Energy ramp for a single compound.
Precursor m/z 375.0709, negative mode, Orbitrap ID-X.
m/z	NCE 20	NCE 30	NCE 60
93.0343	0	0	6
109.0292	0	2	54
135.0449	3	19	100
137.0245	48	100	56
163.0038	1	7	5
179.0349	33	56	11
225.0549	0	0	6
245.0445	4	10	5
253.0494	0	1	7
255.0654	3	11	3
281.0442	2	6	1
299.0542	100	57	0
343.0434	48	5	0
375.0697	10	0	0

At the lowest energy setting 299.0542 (C16H11O6-) is the base peak; at the highest, 135.0449 (C8H7O2-) is.
Q: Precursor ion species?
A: [M-H]-
Q: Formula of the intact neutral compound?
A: C18H16O9
Q: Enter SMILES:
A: COCc1c(O)c(C(=O)O)c(C)c2c1OC(=O)c1c(C)cc(O)c(O)c1O2
